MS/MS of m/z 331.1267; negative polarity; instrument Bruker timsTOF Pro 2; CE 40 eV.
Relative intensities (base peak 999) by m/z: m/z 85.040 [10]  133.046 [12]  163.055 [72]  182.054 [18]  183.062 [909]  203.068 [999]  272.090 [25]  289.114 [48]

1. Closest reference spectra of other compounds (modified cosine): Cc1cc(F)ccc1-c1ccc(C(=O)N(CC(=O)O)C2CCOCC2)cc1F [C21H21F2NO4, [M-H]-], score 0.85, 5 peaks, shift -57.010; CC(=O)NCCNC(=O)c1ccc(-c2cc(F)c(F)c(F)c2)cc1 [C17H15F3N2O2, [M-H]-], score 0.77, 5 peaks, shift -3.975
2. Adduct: [M-H]-
3. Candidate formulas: C18H18F2N2O2 (+1.0 ppm), C21H17FN2O (+4.5 ppm), C10H23ClF2N6S (-6.5 ppm), C11H23F3N4S2 (+7.1 ppm); 63 CHNOPSFCl formulas within 10 ppm
4. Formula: C18H18F2N2O2
5. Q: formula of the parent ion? C18H17F2N2O2-
6. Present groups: amide; benzene ring; aryl fluoride
7. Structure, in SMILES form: CC(=O)NCCNC(=O)c1ccc(-c2ccc(F)cc2C)c(F)c1
